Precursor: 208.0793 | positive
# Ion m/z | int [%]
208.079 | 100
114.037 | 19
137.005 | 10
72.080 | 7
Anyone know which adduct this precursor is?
[M+H]+
What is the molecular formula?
C11H13NOS
Identify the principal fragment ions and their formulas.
137.005 C7H5OS+; 114.037 C5H8NS+; 72.080 C4H10N+
Class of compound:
Benzenoids > Phenols > 1-hydroxy-4-unsubstituted benzenoids
Give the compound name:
K-Ras-IN-1
Which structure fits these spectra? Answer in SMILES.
Oc1ccccc1C(=S)N1CCCC1
Instrument:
Orbitrap ID-X
Collision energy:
NCE 20
